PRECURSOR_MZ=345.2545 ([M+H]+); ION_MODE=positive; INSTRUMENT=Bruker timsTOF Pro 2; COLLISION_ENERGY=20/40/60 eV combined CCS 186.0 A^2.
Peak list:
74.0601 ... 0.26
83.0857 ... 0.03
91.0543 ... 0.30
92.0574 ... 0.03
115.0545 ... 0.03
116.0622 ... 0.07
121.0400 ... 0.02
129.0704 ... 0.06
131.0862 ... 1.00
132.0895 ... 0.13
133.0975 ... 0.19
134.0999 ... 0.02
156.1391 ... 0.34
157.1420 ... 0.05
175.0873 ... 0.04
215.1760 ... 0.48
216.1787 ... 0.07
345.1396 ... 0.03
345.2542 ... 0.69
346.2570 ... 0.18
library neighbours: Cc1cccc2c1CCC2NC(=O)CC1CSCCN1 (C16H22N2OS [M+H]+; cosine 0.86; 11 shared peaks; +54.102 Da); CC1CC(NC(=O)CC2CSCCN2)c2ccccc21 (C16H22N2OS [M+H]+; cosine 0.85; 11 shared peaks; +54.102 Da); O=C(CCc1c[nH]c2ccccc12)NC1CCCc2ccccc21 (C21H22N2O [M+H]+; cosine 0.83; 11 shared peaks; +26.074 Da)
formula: C21H32N2O2
groups: amide; alcohol; tertiary amine; benzene ring
smiles: CC1CCC(N(CCO)CC(=O)N(C)C2CCCc3ccccc32)C1
